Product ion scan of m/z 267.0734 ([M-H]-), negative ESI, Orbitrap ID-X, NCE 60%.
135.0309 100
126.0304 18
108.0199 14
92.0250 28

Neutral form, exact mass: 268.0808. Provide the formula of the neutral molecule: C10H12N4O5. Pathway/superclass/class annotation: Carbohydrates > Nucleosides. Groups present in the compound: alcohol; imidazole; pyrimidine. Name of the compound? inosine. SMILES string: O=c1nc[nH]c2c1ncn2C1OC(CO)C(O)C1O. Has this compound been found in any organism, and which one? Homo sapiens, Fritillaria thunbergii, Escherichia coli and others.
